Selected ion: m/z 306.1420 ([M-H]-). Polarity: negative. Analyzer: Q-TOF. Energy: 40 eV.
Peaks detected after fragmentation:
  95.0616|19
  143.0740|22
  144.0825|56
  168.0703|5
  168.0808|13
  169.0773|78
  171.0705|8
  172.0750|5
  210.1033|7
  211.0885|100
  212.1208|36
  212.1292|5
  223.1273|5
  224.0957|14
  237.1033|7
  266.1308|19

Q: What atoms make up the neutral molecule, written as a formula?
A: C16H19F2N3O
Q: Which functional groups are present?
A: amide, secondary amine, benzene ring, indole, piperazine
Q: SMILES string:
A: Cc1cc(C)c2cc(C(=O)N3CCNCC3C(F)F)[nH]c2c1
